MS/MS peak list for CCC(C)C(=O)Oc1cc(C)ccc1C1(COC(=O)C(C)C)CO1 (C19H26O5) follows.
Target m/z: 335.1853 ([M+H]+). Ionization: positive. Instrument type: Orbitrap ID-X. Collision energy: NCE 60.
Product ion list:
41.0385  9, 43.0542  10, 57.0697  38, 91.0540  14, 105.0697  4, 115.0540  28, 117.0697  17, 145.0647  100
